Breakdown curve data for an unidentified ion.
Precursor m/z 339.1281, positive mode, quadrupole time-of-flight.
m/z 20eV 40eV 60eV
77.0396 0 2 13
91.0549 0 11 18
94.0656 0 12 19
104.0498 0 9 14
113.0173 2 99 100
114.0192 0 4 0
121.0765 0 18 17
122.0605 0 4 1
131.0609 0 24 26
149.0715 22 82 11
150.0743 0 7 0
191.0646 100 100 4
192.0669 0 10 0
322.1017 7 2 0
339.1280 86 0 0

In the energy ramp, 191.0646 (C10H11N2S+) starts as the base peak and 113.0173 (C4H5N2S+) ends as it.
1. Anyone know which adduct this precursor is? [M+H]+
2. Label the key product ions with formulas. 191.0646 C10H11N2S+; 149.0715 C8H9N2O+; 131.0609 C8H7N2+; 121.0765 C7H9N2+; 113.0173 C4H5N2S+; 104.0498 C7H6N+; 91.0549 C7H7+; 77.0396 C6H5+
3. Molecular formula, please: C18H18N4OS
4. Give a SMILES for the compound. c1cccc(Cc2csc(NC(=O)c3cncnc3C(C)C)n2)c1
